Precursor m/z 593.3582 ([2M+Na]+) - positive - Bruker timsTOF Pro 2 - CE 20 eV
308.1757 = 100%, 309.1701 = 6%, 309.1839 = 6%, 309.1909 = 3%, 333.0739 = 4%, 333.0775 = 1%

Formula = C17H23N3O
